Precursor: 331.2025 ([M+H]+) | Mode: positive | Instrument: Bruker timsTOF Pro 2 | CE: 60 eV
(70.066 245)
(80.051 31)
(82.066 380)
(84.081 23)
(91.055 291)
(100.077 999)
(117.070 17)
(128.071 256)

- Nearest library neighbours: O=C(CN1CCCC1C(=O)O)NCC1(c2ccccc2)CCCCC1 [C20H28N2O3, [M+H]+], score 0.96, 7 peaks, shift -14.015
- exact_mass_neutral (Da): 330.1943
- What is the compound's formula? C19H26N2O3
- Structural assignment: N(CC1(c2ccccc2)CCCC1)C(=O)CN1CCCC1C(=O)O
- Chemical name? (2R)-1-({[(1-phenylcyclopentyl)methyl]carbamoyl}methyl)pyrrolidine-2-carboxylic acid
